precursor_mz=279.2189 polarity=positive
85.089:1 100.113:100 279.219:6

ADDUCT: [M+H]+
NEUTRAL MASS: 278.2107
FORMULA: C15H26N4O
SMILES: CC(C)C(C(=O)N1CCC(c2c[nH]cn2)CC1)N(C)C
INSTRUMENT: Bruker timsTOF Pro 2
COLLISION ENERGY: 20 eV
